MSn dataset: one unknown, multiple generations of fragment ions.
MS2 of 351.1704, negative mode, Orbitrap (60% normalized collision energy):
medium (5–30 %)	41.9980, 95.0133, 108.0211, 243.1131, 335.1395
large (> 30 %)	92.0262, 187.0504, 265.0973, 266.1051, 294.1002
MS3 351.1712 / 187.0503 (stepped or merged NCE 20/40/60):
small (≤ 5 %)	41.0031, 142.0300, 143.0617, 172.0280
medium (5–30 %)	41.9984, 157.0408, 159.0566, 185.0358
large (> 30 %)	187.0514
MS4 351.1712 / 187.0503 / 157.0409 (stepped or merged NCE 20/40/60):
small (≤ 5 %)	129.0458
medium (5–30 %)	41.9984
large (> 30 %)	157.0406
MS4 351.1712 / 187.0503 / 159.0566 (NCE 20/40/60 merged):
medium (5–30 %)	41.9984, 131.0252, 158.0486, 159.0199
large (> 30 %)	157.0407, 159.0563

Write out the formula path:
C21H23N2O3-, minus C11H16O gives C10H7N2O2-, minus CH2O gives C9H5N2O-
C21H23N2O3-, minus C11H16O gives C10H7N2O2-, minus CO gives C9H7N2O-
1. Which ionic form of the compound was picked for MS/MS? [M-H]-
2. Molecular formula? C21H24N2O3
3. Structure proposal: COc1cccc(C(=O)Nc2ccc3c(c2)CCC(=O)N3CC(C)C)c1
